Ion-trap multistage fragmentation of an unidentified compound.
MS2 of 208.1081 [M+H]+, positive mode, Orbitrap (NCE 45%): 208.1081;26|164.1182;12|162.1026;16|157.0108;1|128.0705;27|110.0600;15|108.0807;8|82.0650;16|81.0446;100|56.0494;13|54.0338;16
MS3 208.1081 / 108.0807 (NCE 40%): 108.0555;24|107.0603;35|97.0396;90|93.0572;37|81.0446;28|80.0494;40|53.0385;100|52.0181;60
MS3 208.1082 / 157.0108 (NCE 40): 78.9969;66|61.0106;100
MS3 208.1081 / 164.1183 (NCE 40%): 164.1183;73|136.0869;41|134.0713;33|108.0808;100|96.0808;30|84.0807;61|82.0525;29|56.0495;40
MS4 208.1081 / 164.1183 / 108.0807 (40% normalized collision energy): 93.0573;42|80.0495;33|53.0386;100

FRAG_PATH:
C10H14N3O2+, minus CO2 gives C9H14N3+, minus C2H4N2 gives C7H10N+
{"formula": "C10H13N3O2", "name": "1-(Pyrazin-2-yl)piperidine-3-carboxylic acid", "smiles": "O=C(O)C1CCCN(c2cnccn2)C1"}
